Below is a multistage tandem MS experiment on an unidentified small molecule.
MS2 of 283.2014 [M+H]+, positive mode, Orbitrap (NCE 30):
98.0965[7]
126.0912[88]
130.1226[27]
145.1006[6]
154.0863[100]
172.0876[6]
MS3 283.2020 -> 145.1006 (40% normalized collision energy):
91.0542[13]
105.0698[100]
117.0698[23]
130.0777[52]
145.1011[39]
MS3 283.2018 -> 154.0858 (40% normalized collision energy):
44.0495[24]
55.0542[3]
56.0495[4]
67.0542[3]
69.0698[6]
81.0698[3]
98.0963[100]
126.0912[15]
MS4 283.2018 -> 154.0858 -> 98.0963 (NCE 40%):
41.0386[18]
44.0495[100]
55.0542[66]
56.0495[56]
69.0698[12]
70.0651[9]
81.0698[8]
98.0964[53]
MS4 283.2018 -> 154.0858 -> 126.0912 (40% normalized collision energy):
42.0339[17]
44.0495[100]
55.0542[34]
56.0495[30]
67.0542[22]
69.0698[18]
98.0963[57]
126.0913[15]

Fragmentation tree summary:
C15H27N2O3+ -(C7H15NO)-> C8H12NO2+ -(C2O2)-> C6H12N+
C15H27N2O3+ -(C7H15NO)-> C8H12NO2+ -(CO)-> C7H12NO+
FORMULA: C15H26N2O3
SMILES: O=C1CCCCCN1CC(=O)N1CCCCC1CCO
